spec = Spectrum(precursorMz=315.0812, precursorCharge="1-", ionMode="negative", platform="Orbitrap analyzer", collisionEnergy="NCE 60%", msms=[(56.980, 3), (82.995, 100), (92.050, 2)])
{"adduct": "[M-H]-", "candidate_formulas": "C16H16N2O3S (+1.0 ppm), C16H14ClFN4 (-2.0 ppm), C10H22Cl2N4OS (-2.1 ppm), C12H20F3O2PS (+3.5 ppm); 34 CHNOPSFCl formulas within 5 ppm", "formula": "C16H16N2O3S", "groups": "amide, benzene ring, morpholine, thiophene", "smiles": "O=C(Nc1ccc(C(=O)N2CCOCC2)cc1)c1cccs1", "name": "N-[4-(4-morpholinylcarbonyl)phenyl]-2-thiophenecarboxamide"}
